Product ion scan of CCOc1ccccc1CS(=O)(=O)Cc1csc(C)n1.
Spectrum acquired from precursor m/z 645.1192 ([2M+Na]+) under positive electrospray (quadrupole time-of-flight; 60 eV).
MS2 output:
91.054 19 C7H7+
107.050 4 C7H7O+
107.086 14 C8H11+
117.069 4 C9H9+
135.010 4
135.081 100 C9H11O+
334.054 10 C14H17NNaO3S2+
